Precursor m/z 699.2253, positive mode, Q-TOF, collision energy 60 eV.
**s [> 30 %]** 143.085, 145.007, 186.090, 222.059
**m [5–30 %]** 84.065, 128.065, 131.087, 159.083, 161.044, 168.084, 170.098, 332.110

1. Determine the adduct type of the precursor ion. [2M+H]+
2. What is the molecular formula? C16H19N3O4S
3. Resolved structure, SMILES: Cc1cccc(C2CN(S(=O)(=O)c3cnn(C)c3)CC2C(=O)O)c1
